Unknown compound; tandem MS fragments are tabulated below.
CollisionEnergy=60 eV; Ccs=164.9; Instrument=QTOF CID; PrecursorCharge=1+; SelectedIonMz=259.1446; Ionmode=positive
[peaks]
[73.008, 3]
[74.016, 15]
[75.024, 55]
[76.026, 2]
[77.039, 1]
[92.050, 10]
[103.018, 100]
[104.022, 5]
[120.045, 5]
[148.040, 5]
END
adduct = [M+H]+
formula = C15H18N2O2
smiles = CC1(C2(NC(=O)c3ccc(C(N)=O)cc3)CC2)CC1
name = N1-{1'-methyl-[1,1'-bi(cyclopropane)]-1-yl}benzene-1,4-dicarboxamide
